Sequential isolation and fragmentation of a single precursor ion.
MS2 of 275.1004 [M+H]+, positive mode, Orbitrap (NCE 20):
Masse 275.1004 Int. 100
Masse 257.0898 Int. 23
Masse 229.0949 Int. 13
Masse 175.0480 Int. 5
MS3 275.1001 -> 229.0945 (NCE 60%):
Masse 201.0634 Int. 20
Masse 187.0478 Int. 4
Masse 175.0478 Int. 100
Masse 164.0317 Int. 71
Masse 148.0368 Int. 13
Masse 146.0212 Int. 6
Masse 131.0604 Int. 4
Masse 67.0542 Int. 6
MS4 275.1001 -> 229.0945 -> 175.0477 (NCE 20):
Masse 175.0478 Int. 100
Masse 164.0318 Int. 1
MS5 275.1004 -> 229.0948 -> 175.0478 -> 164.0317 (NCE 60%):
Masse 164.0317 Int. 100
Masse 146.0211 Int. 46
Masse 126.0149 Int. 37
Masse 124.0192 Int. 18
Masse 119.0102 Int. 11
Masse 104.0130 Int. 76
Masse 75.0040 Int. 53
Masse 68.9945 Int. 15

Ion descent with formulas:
C12H14F3N2O2+ -(CH2O2)-> C11H12F3N2+ -(C4H6)-> C7H6F3N2+
1. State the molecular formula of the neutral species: C12H13F3N2O2
2. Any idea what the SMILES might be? O=C(O)C1CCN(c2ccc(C(F)(F)F)cn2)CC1
